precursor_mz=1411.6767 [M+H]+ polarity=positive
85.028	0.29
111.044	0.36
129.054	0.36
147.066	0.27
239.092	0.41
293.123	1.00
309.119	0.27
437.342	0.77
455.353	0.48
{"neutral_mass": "1410.6667", "formula": "C66H106O32", "fragments": "293.123 C12H21O8+, 129.054 C6H9O3+, 111.044 C6H7O2+", "class": "Prenol lipids / Terpene glycosides", "groups": "carboxylic acid; ester; alcohol; glycoside", "smiles": "CC1OC(OC2C(C)OC(OC3C(OC(=O)C45CCC(C)(C)CC4C4=CCC6C7(C)CCC(OC8OC(C(=O)O)C(O)C(O)C8OC8OC(CO)C(O)C(OC9OC(C)C(O)C(O)C9O)C8O)C(C)(CO)C7CCC6(C)C4(C)CC5)OC(CO)C(O)C3O)C(O)C2O)C(O)C(O)C1O", "instrument": "Orbitrap ID-X", "collision_energy": "stepped or merged NCE 15/20/60"}
